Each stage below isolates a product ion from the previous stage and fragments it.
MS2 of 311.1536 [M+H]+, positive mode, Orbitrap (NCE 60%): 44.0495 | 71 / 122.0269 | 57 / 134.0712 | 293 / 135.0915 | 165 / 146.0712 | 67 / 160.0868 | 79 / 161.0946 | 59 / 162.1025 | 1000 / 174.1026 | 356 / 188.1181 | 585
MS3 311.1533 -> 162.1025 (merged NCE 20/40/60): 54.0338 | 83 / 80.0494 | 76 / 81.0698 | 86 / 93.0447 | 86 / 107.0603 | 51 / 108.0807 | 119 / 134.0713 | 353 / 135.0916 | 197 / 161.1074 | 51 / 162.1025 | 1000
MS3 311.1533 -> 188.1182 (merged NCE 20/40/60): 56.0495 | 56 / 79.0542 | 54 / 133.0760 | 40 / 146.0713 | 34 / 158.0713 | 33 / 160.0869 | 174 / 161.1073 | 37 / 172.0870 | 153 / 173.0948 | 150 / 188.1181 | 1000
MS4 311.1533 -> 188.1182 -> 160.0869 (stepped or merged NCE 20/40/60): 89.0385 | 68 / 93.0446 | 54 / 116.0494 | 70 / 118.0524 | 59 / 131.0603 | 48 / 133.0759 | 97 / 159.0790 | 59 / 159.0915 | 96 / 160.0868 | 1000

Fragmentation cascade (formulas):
C14H23N4O2S+ -(C5H11NO2S)-> C9H12N3+
C14H23N4O2S+ -(C3H9NO2S)-> C11H14N3+ -(C2H4)-> C9H10N3+
1. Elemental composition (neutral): C14H22N4O2S
2. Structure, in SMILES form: N1(c2ncnc3c2CCCC3)CC(CN(C)S(C)(=O)=O)C1
